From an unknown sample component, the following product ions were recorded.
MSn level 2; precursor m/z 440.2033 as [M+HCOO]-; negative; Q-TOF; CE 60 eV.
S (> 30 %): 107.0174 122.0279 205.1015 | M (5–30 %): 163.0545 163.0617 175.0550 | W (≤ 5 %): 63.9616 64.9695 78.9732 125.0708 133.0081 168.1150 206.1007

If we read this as [M+HCOO]-, the neutral should be 440.2033 - 44.9982 = 395.2051 Da.
formula_candidates=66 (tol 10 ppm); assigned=C17H31F2N3O3S; error=-0.8 ppm; rdbe=3
Interpreting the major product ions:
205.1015 C8H17N2O2S-, loss of C10H15F2NO3
175.0550 C6H11N2O2S-, loss of C12H21F2NO3
163.0545 C5H11N2O2S-, loss of C13H21F2NO3
122.0279 C3H8NO2S-, loss of C15H24F2N2O3
107.0174 C3H7O2S-, loss of C15H25F2N3O3
78.9732 HNO2S-, loss of C18H31F2N2O3
64.9695 HO2S-, loss of C18H31F2N3O3
Compound: CC(NC(=O)NC1CCN(S(=O)(=O)CCC)CC1)C1CCC(F)(F)CC1; Formula: C17H31F2N3O3S
